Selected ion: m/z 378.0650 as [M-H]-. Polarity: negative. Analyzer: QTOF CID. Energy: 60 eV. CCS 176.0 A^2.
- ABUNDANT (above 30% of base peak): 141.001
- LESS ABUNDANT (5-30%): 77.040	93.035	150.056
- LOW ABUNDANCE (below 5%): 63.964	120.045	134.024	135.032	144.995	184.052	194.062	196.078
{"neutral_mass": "379.0726", "precursor_ion": "C17H16NO7S-", "fragments": "150.056 C8H8NO2-, 141.001 C6H5O2S-, 120.045 C7H6NO-, 93.035 C6H5O-, 77.040 C6H5-, 63.964 O2S-", "formula": "C17H17NO7S", "rdbe": "10", "groups": "carboxylic acid, amide, benzene ring, morpholine, furan", "smiles": "O=C(O)C1CN(C(=O)c2occc2CS(=O)(=O)c2ccccc2)CCO1"}
